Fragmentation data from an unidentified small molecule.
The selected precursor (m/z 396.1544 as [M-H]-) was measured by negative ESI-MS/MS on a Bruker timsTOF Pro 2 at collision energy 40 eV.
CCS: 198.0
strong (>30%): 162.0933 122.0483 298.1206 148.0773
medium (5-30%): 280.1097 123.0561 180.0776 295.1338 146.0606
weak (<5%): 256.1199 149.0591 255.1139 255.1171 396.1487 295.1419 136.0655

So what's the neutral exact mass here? 397.1613
The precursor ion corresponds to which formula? C19H21F3N3O3-
Assign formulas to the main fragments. 298.1206 C16H16N3O3-, 280.1097 C16H14N3O2-, 122.0483 C6H6N2O-
Composition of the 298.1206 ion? C16H16N3O3-
Which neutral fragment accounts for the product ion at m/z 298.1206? C3H5F3
Formula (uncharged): C19H22F3N3O3
Unsaturation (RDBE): 9
Which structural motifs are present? amide; benzene ring; trifluoromethyl
Which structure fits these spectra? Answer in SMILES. Cc1cc(CN(C)C(=O)c2nc(C)c(C)[nH]c2=O)cc(C)c1OCC(F)(F)F
